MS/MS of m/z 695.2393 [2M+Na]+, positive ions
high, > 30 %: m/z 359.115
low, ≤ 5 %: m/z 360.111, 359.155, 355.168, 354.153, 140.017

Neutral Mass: 336.1256
Formula: C15H20N4O3S
Precursor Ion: C30H40N8NaO6S2+
Instrument: Bruker timsTOF Pro 2
Collision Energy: 60 eV
Ccs: 256.1
